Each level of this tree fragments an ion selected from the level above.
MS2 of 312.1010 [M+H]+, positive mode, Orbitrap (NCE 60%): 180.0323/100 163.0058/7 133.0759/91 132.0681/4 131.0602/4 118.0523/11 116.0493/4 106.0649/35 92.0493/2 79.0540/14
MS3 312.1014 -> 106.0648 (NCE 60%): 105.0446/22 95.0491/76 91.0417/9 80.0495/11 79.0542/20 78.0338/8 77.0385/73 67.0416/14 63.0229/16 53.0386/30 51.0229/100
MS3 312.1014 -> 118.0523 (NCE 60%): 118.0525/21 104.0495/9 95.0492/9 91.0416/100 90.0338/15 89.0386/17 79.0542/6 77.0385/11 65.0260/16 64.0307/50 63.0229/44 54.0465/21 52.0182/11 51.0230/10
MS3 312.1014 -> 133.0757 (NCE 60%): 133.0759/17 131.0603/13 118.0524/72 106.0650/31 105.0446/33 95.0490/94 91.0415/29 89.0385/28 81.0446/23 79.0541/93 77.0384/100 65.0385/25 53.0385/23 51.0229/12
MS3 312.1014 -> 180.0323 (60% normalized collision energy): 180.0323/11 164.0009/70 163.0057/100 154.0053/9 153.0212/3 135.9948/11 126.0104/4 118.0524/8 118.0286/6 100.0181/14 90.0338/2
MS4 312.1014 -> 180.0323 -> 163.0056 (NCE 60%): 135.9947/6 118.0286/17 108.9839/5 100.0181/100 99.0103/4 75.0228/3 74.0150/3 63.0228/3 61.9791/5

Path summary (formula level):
C16H15ClN5+ -(C9H7ClN4)-> C7H8N+
C16H15ClN5+ -(C9H9ClN3)-> C7H6N2+
C16H15ClN5+ -(C8H6ClN3)-> C8H9N2+
C16H15ClN5+ -(C8H8N2)-> C8H7ClN3+ -(H3N)-> C8H4ClN2+
Question: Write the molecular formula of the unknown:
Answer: C16H14ClN5
Question: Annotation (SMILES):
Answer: Clc1ccc2ncnc(N3C4CCC3c3cn[nH]c3C4)c2c1
